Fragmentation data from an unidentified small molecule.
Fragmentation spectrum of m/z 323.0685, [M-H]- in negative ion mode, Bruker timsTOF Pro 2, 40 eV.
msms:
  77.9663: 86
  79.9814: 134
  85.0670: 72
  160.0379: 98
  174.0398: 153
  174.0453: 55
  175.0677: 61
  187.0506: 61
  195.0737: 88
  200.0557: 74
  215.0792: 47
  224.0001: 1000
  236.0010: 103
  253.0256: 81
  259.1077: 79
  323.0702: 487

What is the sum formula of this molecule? C12H15F3N2O3S. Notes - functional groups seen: alcohol; aniline nitrogen; sulfonamide; benzene ring; piperidine; trifluoromethyl. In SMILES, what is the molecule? NS(=O)(=O)c1ccc(N2CCCC(O)C2)c(C(F)(F)F)c1.
